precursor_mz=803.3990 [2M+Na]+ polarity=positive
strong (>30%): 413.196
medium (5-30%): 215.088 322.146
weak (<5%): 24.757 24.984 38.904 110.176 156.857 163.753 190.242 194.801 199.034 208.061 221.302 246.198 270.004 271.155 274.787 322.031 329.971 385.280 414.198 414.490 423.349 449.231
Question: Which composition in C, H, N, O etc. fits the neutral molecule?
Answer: C23H26N4O2
Question: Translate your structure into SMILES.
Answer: c1nn2c(c1C(N)=O)CC(CNCc1cccc(OCc3ccccc3)c1)CC2
Question: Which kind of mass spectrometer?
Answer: Bruker timsTOF Pro 2
Question: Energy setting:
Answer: 60 eV
Question: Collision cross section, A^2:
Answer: 260.1
